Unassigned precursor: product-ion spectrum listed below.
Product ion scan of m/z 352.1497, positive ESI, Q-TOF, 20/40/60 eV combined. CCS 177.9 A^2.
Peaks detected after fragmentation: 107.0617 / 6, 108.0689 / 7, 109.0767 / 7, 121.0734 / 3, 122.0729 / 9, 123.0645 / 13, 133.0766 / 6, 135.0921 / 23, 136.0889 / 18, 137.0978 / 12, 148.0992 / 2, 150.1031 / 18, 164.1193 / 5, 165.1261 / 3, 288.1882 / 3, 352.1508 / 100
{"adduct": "[M+H]+", "formula": "C17H22FN3O2S", "smiles": "Cc1ccc(CS(=O)(=O)N(C)C2CCCc3c2cnn3C)cc1F"}
